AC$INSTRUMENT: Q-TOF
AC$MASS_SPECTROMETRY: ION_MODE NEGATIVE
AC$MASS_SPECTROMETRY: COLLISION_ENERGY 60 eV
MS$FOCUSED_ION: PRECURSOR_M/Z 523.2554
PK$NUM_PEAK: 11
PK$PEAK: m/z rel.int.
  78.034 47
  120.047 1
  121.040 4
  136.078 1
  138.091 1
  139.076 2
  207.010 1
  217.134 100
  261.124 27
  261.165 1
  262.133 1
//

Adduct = [2M-H]-
Formula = C14H18N2O3
Precursor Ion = C28H35N4O6-
Smiles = O=C(O)CCC1CCCCN1C(=O)c1ccncc1
